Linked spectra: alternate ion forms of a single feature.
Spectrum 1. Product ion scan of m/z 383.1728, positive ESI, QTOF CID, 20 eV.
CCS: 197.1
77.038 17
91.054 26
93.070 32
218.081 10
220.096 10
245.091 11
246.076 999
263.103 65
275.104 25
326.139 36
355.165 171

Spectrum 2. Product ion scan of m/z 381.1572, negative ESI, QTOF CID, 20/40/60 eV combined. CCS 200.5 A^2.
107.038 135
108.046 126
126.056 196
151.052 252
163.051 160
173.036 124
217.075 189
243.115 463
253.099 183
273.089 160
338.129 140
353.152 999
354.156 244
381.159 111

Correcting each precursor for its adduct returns 382.1655 from 383.1728 as [M+H]+, 382.1645 from 381.1572 as [M-H]-.
Q: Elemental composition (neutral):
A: C20H22N4O4
Q: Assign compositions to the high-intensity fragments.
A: from the [M-H]- precursor, 353.152 C20H21N2O4-, 253.099 C15H13N2O2-, 243.115 C14H15N2O2-, 151.052 C7H7N2O2-, 126.056 C6H8NO2-
Q: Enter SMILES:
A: C#CCCC1(CCNC(=O)c2ccc(N3C(=O)CC(C)(C)C3=O)cc2O)N=N1
Q: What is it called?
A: N-{2-[3-(but-3-yn-1-yl)-3H-diazirin-3-yl]ethyl}-4-(3,3-dimethyl-2,5-dioxopyrrolidin-1-yl)-2-hydroxybenzamide
